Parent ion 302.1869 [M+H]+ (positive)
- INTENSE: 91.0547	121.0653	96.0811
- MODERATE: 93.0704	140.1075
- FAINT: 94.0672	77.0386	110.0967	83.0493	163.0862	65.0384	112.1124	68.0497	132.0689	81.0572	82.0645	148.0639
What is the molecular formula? C17H23N3O2
Can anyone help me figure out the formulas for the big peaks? 121.0653 C8H9O+, 96.0811 C6H10N+, 91.0547 C7H7+
Diagnostic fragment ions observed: 91.0547 = benzyl/tropylium; 77.0386 = phenyl
Structure, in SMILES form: C1CC(Cc2nc(Cc3ccccc3OC)no2)CCN1C
Which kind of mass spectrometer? Bruker timsTOF Pro 2
CE: 40 eV
CCS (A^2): 165.7
